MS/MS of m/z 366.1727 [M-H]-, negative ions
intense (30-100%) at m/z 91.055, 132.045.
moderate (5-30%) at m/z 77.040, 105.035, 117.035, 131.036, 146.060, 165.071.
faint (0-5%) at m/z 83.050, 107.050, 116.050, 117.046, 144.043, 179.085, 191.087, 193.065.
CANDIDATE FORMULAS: C22H25NO4 (+4.4 ppm), C10H25F4N7OS (+6.1 ppm), C14H29N3O6S (+6.2 ppm); 51 CHNOPSFCl formulas within 10 ppm
FORMULA: C22H25NO4
FRAGMENTS: 146.060 C9H8NO-, 132.045 C8H6NO-, 91.055 C7H7-
SMILES: O=C(O)c1cccc(CCNC(=O)C(OC2CCCC2)c2ccccc2)c1
INSTRUMENT: Bruker timsTOF Pro 2
COLLISION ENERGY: 60 eV
CCS: 192.2
